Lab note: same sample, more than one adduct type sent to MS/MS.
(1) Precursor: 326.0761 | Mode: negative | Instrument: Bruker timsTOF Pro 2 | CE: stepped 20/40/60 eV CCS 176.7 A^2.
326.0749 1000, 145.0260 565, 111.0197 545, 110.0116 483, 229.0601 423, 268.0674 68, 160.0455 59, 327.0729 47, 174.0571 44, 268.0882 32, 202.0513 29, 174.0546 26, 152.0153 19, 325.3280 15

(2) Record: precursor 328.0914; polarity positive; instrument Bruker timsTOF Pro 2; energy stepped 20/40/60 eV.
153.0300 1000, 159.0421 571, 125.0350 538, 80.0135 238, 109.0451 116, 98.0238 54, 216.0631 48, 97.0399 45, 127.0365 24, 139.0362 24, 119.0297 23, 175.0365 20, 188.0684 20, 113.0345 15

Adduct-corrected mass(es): 327.0834 from 326.0761 as [M-H]-; 327.0841 from 328.0914 as [M+H]+.
formula	C14H12F3N3O3
fragments	from the [M+H]+ precursor, 216.0631 C10H9F3NO+, 159.0421 C8H6F3+, 153.0300 C6H5N2O3+, 125.0350 C5H5N2O2+, 109.0451 C7H6F+
name	2-(3,6-dioxo-1,2,3,6-tetrahydropyridazin-1-yl)-N-{[3-(trifluoromethyl)phenyl]methyl}acetamide
smiles	O=C(Cn1[nH]c(=O)ccc1=O)NCc1cccc(C(F)(F)F)c1
